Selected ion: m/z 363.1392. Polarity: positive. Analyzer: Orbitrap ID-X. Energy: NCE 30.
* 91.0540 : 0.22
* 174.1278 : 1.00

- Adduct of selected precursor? [M+H]+
- State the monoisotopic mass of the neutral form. 362.1317
- Which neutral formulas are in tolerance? C20H24Cl2N2 (+0.7 ppm), C14H28ClFO5S (-3.0 ppm), C8H18ClF3N10O (+3.7 ppm); 50 CHNOPSFCl formulas within 5 ppm
- Anyone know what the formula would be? C20H24Cl2N2
- What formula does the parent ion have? C20H25Cl2N2+
- How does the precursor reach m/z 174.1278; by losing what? C8H9Cl2N
- Motif-indicating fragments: 91.0540 = benzyl/tropylium
- Which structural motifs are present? secondary amine, tertiary amine, benzene ring, piperidine, aryl chloride
- Output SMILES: Clc1ccc(CCNC2CCN(Cc3ccccc3)CC2)c(Cl)c1
- What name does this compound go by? NAE-IN-M22
